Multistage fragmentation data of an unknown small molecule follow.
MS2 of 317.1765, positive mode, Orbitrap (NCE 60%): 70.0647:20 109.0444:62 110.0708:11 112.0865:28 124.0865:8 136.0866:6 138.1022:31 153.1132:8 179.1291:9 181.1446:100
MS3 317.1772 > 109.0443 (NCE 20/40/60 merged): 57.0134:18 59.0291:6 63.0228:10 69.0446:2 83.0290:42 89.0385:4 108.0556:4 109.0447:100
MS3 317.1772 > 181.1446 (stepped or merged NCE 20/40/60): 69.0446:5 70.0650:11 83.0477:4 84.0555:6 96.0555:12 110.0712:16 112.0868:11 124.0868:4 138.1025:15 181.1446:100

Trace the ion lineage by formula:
C17H22FN4O+ -(C10H16N4O)-> C7H6F+
C17H22FN4O+ -(C8H5FO)-> C9H17N4+
1. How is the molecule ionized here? [M+H]+
2. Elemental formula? C17H21FN4O
3. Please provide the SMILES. CCn1ccnc1N1CCN(C(=O)Cc2ccc(F)cc2)CC1
